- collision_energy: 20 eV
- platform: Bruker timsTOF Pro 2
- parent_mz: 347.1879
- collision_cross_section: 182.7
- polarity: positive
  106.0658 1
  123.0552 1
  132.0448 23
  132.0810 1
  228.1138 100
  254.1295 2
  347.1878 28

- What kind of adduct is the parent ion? [M+H-H2O]+
- Which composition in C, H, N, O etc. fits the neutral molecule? C21H24N4O2
- Annotated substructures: amide; tertiary amine; benzene ring; indole
- 2D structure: CCN(CC(=O)Nc1cccc(NC(C)=O)c1)Cc1ccc2[nH]ccc2c1
- What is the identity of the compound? N-(3-acetamidophenyl)-2-{ethyl[(1H-indol-5-yl)methyl]amino}acetamide
